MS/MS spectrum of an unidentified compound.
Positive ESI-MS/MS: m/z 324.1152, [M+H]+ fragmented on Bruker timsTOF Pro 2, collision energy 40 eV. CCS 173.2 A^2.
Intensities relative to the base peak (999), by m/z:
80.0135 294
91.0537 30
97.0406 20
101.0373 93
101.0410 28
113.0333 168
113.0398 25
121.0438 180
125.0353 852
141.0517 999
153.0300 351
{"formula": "C15H15F2N3O3", "smiles": "Fc1ccc(C(C)N(C)C(=O)Cn2[nH]c(=O)ccc2=O)cc1F"}
